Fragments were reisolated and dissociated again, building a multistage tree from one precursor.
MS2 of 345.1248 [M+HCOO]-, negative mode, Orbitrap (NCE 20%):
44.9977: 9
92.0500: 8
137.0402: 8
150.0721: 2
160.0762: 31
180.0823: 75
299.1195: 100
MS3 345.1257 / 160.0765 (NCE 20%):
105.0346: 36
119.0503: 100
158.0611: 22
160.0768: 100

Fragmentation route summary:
C18H18FN2O4-, minus C8H8FNO3 gives C10H10NO-
{"formula": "C17H17FN2O2", "smiles": "O=C(Nc1ccccc1)N1CCOC(c2ccc(F)cc2)C1"}
